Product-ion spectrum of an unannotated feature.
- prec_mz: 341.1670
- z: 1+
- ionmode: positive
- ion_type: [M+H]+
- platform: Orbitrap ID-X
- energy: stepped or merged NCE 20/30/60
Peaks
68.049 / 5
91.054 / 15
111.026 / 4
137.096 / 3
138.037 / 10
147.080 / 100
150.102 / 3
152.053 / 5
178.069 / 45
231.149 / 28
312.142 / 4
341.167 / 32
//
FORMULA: C20H24N2OS
SMILES: CCCc1ccc(C(=O)N2CC(N3CCc4sccc4C3)C2)cc1
